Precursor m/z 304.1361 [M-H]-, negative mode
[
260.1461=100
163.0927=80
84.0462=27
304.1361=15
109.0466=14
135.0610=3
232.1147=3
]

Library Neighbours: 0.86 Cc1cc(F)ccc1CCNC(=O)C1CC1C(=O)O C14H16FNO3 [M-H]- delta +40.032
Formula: C17H20FNO3
Fragments: 260.1461 C16H19FNO-, 163.0927 C11H12F-, 109.0466 C7H6F-, 84.0462 C4H6NO-
Smiles: O=C(O)C1(C(=O)N2CCC(Cc3cccc(F)c3)CC2)CC1
Instrument: Bruker timsTOF Pro 2
Collision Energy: 20 eV
Ccs: 179.3
